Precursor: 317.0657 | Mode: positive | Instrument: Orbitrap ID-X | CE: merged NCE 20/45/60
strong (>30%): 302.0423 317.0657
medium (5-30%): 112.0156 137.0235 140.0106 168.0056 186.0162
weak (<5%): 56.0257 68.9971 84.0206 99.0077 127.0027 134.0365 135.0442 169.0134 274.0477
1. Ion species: [M+H]+
2. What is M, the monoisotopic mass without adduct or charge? 316.0583
3. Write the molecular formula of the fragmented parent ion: C16H13O7+
4. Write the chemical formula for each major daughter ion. 302.0423 C15H10O7+
5. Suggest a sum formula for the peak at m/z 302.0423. C15H10O7+
6. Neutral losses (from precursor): CH3 (a methyl radical) to 302.0423
7. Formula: C16H12O7
8. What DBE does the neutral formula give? 11
9. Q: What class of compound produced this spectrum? Phenylpropanoids and polyketides > Flavonoids > O-methylated flavonoids
10. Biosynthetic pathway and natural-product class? Shikimates and Phenylpropanoids > Flavonoids
11. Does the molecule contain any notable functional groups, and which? phenol; methoxy; benzene ring
12. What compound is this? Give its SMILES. c12c(O)c(OC)c(O)cc1oc(-c1ccc(O)c(O)c1)cc2=O
13. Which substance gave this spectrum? 6-Methoxyluteolin
